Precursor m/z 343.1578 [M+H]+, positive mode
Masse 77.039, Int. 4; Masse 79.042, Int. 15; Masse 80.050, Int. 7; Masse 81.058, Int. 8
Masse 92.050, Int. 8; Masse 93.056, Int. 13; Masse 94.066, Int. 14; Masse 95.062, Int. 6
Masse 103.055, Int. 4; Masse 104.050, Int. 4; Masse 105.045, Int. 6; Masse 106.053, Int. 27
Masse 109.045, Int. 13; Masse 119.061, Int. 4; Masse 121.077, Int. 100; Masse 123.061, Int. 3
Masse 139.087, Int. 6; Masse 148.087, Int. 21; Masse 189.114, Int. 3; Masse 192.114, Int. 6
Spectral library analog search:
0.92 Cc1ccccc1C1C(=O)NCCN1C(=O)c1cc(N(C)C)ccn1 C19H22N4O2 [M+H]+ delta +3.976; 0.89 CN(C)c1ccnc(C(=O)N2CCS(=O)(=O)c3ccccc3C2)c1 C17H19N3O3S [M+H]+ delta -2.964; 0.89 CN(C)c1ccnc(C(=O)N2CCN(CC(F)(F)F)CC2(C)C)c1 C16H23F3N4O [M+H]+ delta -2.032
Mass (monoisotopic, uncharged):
342.1492
Elemental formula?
C18H19FN4O2
2D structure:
CN(C)c1ccnc(C(=O)N2CCNC(=O)C2c2ccccc2F)c1
Which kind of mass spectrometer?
Bruker timsTOF Pro 2
Which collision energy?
60 eV
Collision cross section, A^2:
178.2
